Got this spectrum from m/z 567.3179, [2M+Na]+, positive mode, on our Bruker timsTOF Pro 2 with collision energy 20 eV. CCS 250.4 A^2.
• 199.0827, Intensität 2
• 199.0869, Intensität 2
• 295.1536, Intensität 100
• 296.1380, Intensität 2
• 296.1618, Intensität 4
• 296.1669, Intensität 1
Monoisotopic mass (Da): 272.1637
MolecularFormula: C15H20N4O
Identify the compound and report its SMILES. Cc1ccnc(NC(=O)CC(C)n2nc(C)cc2C)c1
